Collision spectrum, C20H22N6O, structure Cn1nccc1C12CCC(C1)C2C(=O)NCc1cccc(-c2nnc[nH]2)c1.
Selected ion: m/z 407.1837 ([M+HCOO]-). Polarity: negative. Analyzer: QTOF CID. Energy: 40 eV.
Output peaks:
95.0610 ... 3 "C5H7N2-"
144.0575 ... 2 "C8H6N3-"
147.0918 ... 3 "C9H11N2-"
157.0641 ... 3
161.1084 ... 30 "C10H13N2-"
171.0674 ... 8 "C9H7N4-"
173.0826 ... 3 "C9H9N4-"
199.0623 ... 96 "C10H7N4O-"
239.0920 ... 2 "C13H11N4O-"
251.0941 ... 3 "C14H11N4O-"
361.1786 ... 100 "C20H21N6O-"
Collision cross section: 198.4
